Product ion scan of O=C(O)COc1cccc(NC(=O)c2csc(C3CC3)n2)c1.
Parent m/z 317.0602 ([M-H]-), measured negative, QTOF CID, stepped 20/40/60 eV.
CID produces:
124.0232 4 C6H6NS-
134.0249 9 C7H4NO2-
156.0324 6
185.0353 61
225.0669 30
259.0544 100 C13H11N2O2S-
273.0691 3 C14H13N2O2S-
317.0597 11 C15H13N2O4S-
CCS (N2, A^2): 185.7
